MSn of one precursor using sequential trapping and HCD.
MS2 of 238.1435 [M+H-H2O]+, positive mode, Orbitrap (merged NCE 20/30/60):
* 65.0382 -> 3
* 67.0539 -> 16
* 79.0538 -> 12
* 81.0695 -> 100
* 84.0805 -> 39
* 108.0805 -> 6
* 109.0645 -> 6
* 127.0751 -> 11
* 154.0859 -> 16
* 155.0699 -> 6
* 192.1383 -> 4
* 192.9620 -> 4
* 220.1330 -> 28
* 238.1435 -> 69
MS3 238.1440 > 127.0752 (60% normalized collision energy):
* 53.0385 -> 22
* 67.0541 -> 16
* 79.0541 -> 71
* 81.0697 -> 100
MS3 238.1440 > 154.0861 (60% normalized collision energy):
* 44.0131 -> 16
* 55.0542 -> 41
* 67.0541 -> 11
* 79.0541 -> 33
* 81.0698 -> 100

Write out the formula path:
C13H20NO3+ -(C6H9NO)-> C7H11O2+
C13H20NO3+ -(C5H8O)-> C8H12NO2+
- Which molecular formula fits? C13H21NO4
- Deduced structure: O=C(O)C1CCCC(C(=O)NCC2(CO)CC2)C1
- What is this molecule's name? 3-({[1-(hydroxymethyl)cyclopropyl]methyl}carbamoyl)cyclohexane-1-carboxylic acid
